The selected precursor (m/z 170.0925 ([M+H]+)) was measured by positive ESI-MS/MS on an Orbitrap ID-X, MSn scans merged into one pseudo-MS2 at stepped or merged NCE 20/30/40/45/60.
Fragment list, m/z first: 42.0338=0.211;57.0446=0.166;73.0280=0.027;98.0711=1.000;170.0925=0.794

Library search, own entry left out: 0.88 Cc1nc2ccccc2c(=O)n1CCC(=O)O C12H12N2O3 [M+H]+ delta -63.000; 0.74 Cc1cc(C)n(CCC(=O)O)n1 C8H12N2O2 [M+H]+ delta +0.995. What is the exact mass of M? 169.0851. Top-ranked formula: C7H11N3O2. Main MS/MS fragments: 98.0711 C4H8N3+. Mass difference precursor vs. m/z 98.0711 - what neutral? C3H4O2. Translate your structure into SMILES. Cc1nc(C)n(CCC(=O)O)n1.
